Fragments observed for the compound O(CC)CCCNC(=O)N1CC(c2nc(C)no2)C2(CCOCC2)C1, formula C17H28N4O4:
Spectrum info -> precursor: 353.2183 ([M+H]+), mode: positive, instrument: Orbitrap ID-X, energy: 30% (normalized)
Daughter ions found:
m/z 102.0546, Int. 95
m/z 126.0909, Int. 112
m/z 130.0859, Int. 23
m/z 193.0968, Int. 45
m/z 224.1390, Int. 483
m/z 250.1181, Int. 224
m/z 251.1385, Int. 22
m/z 307.1762, Int. 999
m/z 353.2181, Int. 24
